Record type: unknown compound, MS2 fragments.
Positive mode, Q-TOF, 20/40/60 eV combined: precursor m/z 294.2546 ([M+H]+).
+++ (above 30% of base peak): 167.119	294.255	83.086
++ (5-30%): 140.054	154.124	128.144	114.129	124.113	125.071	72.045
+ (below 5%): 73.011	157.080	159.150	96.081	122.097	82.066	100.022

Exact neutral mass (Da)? 293.2467
Calculated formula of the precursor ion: C17H32N3O+
Give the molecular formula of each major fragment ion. 167.119 C9H15N2O+, 154.124 C9H16NO+, 128.144 C8H18N+, 114.129 C7H16N+, 83.086 C6H11+
Propose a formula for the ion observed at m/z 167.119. C9H15N2O+
Going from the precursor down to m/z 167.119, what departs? C8H17N
Formula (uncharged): C17H31N3O
Rings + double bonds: 4
What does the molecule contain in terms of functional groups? tertiary amine, urea, piperidine
Can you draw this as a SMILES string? C=CCN1CCC(NC(=O)N(CC)C2CCCCC2)CC1
